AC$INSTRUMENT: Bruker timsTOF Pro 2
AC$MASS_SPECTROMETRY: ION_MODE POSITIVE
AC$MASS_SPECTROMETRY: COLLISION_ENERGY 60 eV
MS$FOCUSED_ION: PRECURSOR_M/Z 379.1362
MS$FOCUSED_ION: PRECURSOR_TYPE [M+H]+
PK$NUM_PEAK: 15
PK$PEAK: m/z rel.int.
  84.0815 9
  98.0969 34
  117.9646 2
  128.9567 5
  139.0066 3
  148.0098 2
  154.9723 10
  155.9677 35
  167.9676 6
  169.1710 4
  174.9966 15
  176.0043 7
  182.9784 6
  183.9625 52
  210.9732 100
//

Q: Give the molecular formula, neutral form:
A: C18H23ClN4OS
Q: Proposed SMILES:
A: C1CCCN(CC2CCN(C(=O)c3c[nH]nc3-c3ccc(Cl)s3)C2)C1
